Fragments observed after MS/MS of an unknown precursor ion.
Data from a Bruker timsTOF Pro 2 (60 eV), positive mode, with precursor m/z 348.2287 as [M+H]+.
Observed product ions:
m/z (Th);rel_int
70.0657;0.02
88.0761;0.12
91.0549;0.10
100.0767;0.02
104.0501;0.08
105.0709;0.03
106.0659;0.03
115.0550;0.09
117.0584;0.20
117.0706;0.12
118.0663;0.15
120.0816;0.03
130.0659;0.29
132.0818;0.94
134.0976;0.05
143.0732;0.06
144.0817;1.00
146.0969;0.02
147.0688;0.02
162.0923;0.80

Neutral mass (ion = [M+H]+): 348.2287 - 1.0073 = 347.2214 Da.
Mass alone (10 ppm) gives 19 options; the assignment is C19H29N3O3, error +1.5 ppm, RDBE 7.
Annotated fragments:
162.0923 C10H12NO+, loss of C9H18N2O2
144.0817 C10H10N+, loss of C9H20N2O3
132.0818 C9H10N+, loss of C10H20N2O3
130.0659 C9H8N+, loss of C10H22N2O3
118.0663 C8H8N+, loss of C11H22N2O3
117.0706 C9H9+, loss of C10H21N3O3
117.0584 C8H7N+, loss of C11H23N2O3
91.0549 C7H7+, loss of C12H23N3O3; benzyl/tropylium
88.0761 C4H10NO+, loss of C15H20N2O2
This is 2-(3-hydroxy-1,2,3,4-tetrahydroquinolin-1-yl)-N-[2-methyl-2-(morpholin-4-yl)propyl]acetamide (C19H29N3O3): CC(C)(CNC(=O)CN1CC(O)Cc2ccccc21)N1CCOCC1
